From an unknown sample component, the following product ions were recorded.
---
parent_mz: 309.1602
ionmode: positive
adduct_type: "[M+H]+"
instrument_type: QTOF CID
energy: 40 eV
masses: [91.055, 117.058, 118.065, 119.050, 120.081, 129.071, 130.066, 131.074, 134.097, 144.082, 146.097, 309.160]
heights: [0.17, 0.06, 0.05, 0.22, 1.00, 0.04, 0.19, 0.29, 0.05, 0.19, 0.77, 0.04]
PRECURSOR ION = C19H21N2O2+
FORMULA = C19H20N2O2
RDBE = 11
GROUPS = amide; benzene ring; pyridine; piperidine
SMILES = O=C(C1COc2ccccc21)N1CCCC(c2ccncc2)C1
